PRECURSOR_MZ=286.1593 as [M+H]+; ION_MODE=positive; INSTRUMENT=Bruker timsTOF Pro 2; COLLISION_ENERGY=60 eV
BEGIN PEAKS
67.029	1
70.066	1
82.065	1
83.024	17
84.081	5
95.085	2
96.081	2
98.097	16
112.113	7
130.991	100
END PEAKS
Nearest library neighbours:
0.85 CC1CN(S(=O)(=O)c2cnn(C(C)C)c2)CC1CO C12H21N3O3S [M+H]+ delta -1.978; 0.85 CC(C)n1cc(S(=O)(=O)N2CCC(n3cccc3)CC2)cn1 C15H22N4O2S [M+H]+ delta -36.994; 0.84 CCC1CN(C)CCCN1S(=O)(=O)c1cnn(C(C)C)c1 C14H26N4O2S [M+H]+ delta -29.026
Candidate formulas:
C21H19N (+1.0 ppm), C8H18F3N7O (-1.6 ppm), C13H23N3O2S (+3.2 ppm), C11H25FNO4P (+5.3 ppm); 17 CHNOPSFCl formulas within 10 ppm
Formula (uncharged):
C13H23N3O2S
So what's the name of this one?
2-methyl-1-{[1-(propan-2-yl)-1H-pyrazol-4-yl]sulfonyl}azepane
Translate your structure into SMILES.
n1cc(S(=O)(=O)N2CCCCCC2C)cn1C(C)C
